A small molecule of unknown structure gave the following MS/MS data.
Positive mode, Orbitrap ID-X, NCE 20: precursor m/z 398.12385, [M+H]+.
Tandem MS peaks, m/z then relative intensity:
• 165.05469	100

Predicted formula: C21H19NO7
Molecular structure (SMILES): c1c(-c2cc(COC(=O)c3cccc(OC)c3OC)no2)ccc2c1OCCO2
